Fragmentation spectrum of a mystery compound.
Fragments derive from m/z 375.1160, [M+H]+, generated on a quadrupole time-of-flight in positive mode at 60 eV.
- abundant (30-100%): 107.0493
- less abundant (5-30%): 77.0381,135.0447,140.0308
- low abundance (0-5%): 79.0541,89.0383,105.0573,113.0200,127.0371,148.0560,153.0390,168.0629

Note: [M+H]+ assumed; M = 375.1160 - 1.0073 = 374.1087 Da.
formula_candidates=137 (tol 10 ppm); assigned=C19H16F2N2O4; error=+2.4 ppm; rdbe=12
Fragment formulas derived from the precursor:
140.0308 C7H4F2N+, loss of C12H13NO4
107.0493 C7H7O+, loss of C12H10F2N2O3
79.0541 C6H7+, loss of C13H10F2N2O4
77.0381 C6H5+, loss of C13H12F2N2O4; phenyl
These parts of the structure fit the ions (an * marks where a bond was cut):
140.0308 *CN(*)c1ccc(F)c(F)c1
107.0493 *C(=O)c1ccc(*)cc1
79.0541 *c1ccc(*)cc1
77.0381 *c1ccc(*)cc1
Structure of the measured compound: 4-({[1-(3,4-difluorophenyl)-2-oxopyrrolidin-3-yl]formamido}methyl)benzoic acid, C19H16F2N2O4, c1(N2CCC(C(=O)NCc3ccc(C(=O)O)cc3)C2=O)ccc(F)c(F)c1.
